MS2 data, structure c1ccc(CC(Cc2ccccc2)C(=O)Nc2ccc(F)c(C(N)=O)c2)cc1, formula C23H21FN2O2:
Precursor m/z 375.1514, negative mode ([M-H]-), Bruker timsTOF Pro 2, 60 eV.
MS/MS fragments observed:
{"mz": 90.0349, "i": 0.11}
{"mz": 91.0540, "i": 0.07}
{"mz": 103.0546, "i": 0.13}
{"mz": 110.0413, "i": 1.00}
{"mz": 134.0429, "i": 0.06}
{"mz": 136.0206, "i": 0.64}
{"mz": 153.0467, "i": 0.54}
{"mz": 162.0358, "i": 0.10}
{"mz": 192.0342, "i": 0.05}
{"mz": 220.0748, "i": 0.09}
{"mz": 240.0822, "i": 0.09}
{"mz": 283.0906, "i": 0.12}
